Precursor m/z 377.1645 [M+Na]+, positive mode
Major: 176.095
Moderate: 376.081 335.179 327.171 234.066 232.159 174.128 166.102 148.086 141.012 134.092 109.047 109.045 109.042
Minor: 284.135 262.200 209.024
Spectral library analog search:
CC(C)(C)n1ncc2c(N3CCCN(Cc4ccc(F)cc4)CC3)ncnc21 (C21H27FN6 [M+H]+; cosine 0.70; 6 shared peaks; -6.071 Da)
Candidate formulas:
C18H24F2N2O3 (-0.6 ppm), C15H25F3N2O4 (-3.8 ppm), C13H27FN4O4S (+4.4 ppm), C24H22N2O (+5.8 ppm), C16H23F5N2O (+6.3 ppm); 48 CHNOPSFCl formulas within 10 ppm
Formula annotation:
C18H24F2N2O3
Best-matching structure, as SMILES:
CC1CN(C(=O)NC(c2ccccc2)C(F)F)CC2(CCOCC2)O1
MS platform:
Bruker timsTOF Pro 2
CE:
40 eV
CCS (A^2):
191.5
